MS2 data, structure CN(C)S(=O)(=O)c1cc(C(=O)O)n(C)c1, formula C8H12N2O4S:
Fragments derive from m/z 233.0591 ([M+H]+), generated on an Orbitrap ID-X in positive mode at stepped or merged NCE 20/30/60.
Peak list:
42.034 | 13
44.049 | 6
78.033 | 6
80.049 | 4
124.039 | 3
140.034 | 53
188.001 | 100
233.059 | 7
